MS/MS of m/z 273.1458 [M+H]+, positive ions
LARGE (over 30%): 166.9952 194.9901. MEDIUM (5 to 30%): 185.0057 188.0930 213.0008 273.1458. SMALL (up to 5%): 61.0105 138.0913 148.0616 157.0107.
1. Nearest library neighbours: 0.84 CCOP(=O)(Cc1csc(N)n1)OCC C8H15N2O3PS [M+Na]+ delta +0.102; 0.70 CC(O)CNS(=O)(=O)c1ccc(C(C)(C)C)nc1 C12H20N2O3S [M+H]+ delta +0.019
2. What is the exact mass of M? 272.1386
3. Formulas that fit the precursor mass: C13H16N6O (-0.1 ppm), C15H19F3O (-1.0 ppm), C13H24N2S2 (+1.6 ppm); 8 CHNOPSFCl formulas within 5 ppm
4. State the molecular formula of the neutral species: C13H16N6O
5. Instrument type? Orbitrap ID-X
6. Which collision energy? NCE 30
